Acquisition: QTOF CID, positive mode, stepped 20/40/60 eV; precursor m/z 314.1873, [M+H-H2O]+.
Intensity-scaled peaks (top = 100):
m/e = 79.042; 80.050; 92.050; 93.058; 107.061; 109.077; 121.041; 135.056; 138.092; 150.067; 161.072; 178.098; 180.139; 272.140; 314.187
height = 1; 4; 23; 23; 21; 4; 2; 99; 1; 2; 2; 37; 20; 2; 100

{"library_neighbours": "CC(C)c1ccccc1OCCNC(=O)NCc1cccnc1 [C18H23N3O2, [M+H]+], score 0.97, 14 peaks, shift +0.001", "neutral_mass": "331.1896", "candidate_formulas": "C16H30NO4P (-2.0 ppm), C18H25N3O3 (+3.0 ppm), C14H29F3NO2P (+5.4 ppm); 23 CHNOPSFCl formulas within 10 ppm", "formula": "C18H25N3O3", "rdbe": "8", "smiles": "CC(=O)N(C1CCC1)C1CCCN(C(=O)c2cncc(O)c2)CC1"}
